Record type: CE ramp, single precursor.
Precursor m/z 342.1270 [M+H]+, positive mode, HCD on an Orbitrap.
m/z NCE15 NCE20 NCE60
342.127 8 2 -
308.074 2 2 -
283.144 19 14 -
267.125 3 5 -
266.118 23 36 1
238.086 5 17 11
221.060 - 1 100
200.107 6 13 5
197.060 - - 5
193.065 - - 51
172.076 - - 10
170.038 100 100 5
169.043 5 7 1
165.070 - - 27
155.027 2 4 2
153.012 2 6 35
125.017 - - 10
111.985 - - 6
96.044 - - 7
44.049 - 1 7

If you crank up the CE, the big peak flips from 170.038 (C6H8N3OS+) to 221.060 (C15H9O2+).
- Elemental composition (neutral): C18H19N3O2S
- Translate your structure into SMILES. CCOc1ccc2ccccc2c1C1NC(=S)NC(C)=C1C(N)=O
